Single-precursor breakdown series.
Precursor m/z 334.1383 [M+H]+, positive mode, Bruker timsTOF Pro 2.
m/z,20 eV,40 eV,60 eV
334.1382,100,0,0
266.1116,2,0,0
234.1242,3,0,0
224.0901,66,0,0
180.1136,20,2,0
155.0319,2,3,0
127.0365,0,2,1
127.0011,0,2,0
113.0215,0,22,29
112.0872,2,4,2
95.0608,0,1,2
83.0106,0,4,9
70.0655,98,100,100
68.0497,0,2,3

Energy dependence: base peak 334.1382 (C14H19F3N3O3+) at low CE -> 70.0655 (C4H8N+) at high CE.
1. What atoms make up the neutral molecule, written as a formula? C14H18F3N3O3
2. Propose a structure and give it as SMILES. O=C(CCOCC(F)(F)F)N1CCCC1c1noc(C2CC2)n1
